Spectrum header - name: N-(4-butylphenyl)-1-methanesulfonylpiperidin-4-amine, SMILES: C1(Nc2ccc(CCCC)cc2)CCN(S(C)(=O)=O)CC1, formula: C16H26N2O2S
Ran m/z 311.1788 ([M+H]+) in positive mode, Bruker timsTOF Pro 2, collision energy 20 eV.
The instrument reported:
83.0735:2[C5H9N+] 84.0811:8[C5H10N+] 108.0120:11[C2H6NO2S+] 150.1282:30[C10H16N+] 162.0590:100[C6H12NO2S+] 164.0544:5 311.1790:94[C16H27N2O2S+]
